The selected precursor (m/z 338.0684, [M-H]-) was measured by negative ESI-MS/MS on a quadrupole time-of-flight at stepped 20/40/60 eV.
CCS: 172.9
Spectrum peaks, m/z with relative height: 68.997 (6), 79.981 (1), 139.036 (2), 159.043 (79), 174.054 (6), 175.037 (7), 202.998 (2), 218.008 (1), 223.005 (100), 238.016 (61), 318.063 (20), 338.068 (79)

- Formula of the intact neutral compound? C13H16F3NO4S
- Detected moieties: carboxylic acid, sulfonamide, benzene ring, trifluoromethyl
- SMILES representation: CC(C)C(NS(=O)(=O)c1ccc(CC(F)(F)F)cc1)C(=O)O
- Proposed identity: (2R)-3-methyl-2-[4-(2,2,2-trifluoroethyl)benzenesulfonamido]butanoic acid
